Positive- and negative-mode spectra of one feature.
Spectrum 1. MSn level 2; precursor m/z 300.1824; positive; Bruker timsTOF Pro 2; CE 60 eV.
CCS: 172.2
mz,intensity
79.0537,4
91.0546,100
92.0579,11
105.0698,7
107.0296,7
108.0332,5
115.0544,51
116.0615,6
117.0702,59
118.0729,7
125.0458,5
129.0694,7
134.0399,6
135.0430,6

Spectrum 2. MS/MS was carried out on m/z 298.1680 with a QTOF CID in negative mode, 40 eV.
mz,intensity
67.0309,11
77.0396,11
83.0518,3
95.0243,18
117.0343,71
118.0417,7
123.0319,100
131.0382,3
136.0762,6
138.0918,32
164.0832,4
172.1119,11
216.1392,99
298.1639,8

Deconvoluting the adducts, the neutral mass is 299.1751 from 300.1824 as [M+H]+, 299.1753 from 298.1680 as [M-H]-.
Formula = C16H21N5O
Fragments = from the [M+H]+ precursor, 129.0694 C10H9+; 117.0702 C9H9+; 115.0544 C9H7+; 105.0698 C8H9+; 91.0546 C7H7+
Smiles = CC1CCC(c2ccccc2)N(C(=O)CCc2nn[nH]n2)C1
